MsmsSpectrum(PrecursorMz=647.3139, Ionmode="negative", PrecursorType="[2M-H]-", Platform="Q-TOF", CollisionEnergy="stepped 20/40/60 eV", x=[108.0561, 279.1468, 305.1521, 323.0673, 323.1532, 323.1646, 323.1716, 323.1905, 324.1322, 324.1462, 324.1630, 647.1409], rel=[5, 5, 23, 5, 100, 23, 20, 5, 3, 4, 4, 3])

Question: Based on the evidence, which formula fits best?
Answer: C15H24N4O2S
Question: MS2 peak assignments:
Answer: 323.1532 C15H23N4O2S-; 108.0561 C5H6N3-
Question: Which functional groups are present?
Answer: amide
Question: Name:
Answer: 2-[(5-cyclopropyl-1H-1,2,4-triazol-3-yl)sulfinyl]-N-(2,3-dimethylcyclohexyl)acetamide
Question: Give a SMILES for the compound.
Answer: CC1CCCC(NC(=O)C[S+]([O-])c2n[nH]c(C3CC3)n2)C1C
